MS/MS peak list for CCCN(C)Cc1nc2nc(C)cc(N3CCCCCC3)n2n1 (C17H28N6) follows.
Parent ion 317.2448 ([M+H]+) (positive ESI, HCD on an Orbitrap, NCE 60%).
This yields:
strong (>30%): 86.0960 [C5H12N+] 58.0648 [C3H8N+]
medium (5-30%): 44.0493 [C2H6N+]
weak (<5%): 43.0541 [C3H7+]
